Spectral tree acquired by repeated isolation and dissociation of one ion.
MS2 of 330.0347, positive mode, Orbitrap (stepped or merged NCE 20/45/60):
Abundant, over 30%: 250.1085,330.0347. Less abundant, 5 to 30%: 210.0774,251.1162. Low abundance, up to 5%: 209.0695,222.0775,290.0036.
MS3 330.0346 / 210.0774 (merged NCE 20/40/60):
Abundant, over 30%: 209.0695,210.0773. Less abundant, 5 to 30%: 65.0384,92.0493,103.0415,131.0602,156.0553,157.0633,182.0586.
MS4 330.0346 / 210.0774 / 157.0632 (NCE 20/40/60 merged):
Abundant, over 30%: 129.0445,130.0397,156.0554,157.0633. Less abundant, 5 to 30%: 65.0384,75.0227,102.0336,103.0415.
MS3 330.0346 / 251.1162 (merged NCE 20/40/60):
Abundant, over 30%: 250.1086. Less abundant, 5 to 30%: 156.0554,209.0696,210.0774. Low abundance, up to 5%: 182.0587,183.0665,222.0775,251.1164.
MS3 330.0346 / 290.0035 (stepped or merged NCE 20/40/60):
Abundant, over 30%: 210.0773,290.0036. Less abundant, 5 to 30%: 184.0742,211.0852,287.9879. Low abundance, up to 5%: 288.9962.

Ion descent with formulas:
C14H13BrN5+, minus C3H5Br gives C11H8N5+
C14H13BrN5+, minus Br gives C14H13N5+
C14H13BrN5+, minus C3H4 gives C11H9BrN5+
{"adduct": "[M+H]+", "formula": "C14H12BrN5", "smiles": "n1cnc2c(ncn2C2CC2)c1Nc1ccccc1Br"}
